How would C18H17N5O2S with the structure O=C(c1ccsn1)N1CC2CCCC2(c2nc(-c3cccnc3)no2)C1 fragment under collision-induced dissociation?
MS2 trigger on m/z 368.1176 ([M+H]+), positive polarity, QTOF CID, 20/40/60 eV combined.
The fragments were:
[368.1185,100]
[221.0747,20]
[121.0399,5]
[111.9857,99]
[83.9909,19]
CCS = 183.9
